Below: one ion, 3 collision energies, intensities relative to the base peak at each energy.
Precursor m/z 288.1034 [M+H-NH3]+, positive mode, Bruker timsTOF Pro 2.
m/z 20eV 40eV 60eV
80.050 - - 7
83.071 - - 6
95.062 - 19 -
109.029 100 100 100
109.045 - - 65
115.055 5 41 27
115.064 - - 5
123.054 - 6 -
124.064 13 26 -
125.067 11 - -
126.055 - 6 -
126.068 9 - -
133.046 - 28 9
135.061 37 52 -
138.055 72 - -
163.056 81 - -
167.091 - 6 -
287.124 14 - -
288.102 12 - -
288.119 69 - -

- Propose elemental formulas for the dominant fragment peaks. 163.056 C10H8FO+, 138.055 C7H8NO2+, 135.061 C9H8F+, 133.046 C9H6F+, 109.045 C7H6F+
- Deduce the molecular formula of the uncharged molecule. C16H17FN2O3
- Can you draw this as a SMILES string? Cc1ccoc1C(=O)NCC(Cc1ccc(F)cc1)C(N)=O
